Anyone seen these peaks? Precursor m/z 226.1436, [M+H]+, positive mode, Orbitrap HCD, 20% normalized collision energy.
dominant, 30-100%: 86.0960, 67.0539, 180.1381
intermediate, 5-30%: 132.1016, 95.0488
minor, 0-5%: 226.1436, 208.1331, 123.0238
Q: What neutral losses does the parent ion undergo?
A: CH2O2 (formic acid (or H2O + CO)) to 180.1381
Q: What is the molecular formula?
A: C12H19NO3
Q: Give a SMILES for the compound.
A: CC(C)(C)C(NC(=O)C1CC=CC1)C(=O)O
Q: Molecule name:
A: 2-(Cyclopent-3-ene-1-carboxamido)-3,3-dimethylbutanoic acid
